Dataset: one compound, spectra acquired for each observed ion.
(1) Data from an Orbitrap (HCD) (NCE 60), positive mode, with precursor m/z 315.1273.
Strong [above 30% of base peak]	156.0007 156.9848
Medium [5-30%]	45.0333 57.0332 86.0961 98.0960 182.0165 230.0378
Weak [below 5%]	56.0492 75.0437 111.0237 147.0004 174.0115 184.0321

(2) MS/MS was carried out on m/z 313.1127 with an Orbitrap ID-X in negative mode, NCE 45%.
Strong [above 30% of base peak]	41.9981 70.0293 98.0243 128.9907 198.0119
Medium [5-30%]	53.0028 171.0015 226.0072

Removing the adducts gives 314.1200 from 315.1273 as [M+H]+; 314.1200 from 313.1127 as [M-H]-.
Question: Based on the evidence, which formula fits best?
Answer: C15H20ClFN2O2
Question: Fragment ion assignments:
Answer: from the [M+H]+ precursor, 156.9848 C7H3ClFO+, 156.0007 C7H4ClFN+, 98.0960 C6H12N+, 86.0961 C5H12N+, 57.0332 C3H5O+
Question: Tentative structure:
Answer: O=C(NC(CO)CN1CCCCC1)c1cc(F)cc(Cl)c1
